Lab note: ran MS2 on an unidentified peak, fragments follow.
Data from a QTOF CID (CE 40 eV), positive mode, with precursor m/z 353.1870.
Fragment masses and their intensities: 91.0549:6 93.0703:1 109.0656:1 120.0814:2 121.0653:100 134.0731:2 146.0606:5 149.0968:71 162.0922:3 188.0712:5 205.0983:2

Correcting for [M+H]+, the parent compound comes out at 353.1870 - 1.0073 = 352.1797 Da.
Tolerance 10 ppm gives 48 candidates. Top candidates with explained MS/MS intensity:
C18H25FN2O4 -0.3 ppm, 100%
C21H24N2O3 +2.9 ppm, 100%
C16H25ClN6O +5.4 ppm, 100%
C15H25N6O2P +5.9 ppm, 100%
C18H28N2O3S -6.6 ppm, 100%
Tied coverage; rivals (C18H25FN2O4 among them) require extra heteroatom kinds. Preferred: C21H24N2O3, +2.9 ppm, RDBE 11.
Which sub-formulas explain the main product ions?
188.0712 C11H10NO2+, loss of C10H15NO
149.0968 C10H13O+, loss of C11H12N2O2
146.0606 C9H8NO+, loss of C12H17NO2
121.0653 C8H9O+, loss of C13H16N2O2
91.0549 C7H7+, loss of C14H18N2O3; benzyl/tropylium
Substructure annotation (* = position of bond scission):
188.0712 *C(=O)c1ccc2c(c1)CCN2C(C)=O
149.0968 *C(CC)c1ccc(OC)cc1
121.0653 *C(*)c1ccc(OC)cc1
This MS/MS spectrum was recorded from CCC(NC(=O)c1ccc2c(c1)CCN2C(C)=O)c1ccc(OC)cc1, which has the formula C21H24N2O3.
